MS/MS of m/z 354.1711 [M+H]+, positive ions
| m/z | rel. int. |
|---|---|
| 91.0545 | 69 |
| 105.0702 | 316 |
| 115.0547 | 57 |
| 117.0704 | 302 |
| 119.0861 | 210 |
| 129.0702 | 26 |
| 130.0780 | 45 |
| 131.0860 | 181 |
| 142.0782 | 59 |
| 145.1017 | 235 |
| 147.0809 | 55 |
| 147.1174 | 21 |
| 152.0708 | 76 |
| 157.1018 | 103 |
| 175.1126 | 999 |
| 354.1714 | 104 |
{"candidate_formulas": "C21H23NO4 (+3.2 ppm), C22H24FNS (+7.0 ppm), C18H25ClFN3O (-9.0 ppm); 50 CHNOPSFCl formulas within 10 ppm", "formula": "C21H23NO4", "precursor_ion": "C21H24NO4+", "fragments": "175.1126 C12H15O+, 145.1017 C11H13+, 119.0861 C9H11+, 117.0704 C9H9+, 105.0702 C8H9+", "groups": "amide, benzene ring", "smiles": "Cc1ccc(C2(C(=O)Nc3cccc4c3OCCO4)CCOCC2)cc1", "instrument": "Bruker timsTOF Pro 2", "collision_energy": "20/40/60 eV combined", "ccs": "181.1"}
